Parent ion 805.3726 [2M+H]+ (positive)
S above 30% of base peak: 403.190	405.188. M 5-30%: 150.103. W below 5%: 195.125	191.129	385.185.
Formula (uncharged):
C21H27ClN4O2
Composition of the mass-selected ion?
C42H55Cl2N8O4+
Groups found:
lactam, secondary amine, benzene ring, pyrazole, aryl chloride
Give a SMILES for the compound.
C1(CNC2CCCN(c3ccn(C)n3)C2=O)(c2ccc(Cl)cc2)CCOCC1
MS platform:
Bruker timsTOF Pro 2
Which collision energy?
40 eV
CCS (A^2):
277.3
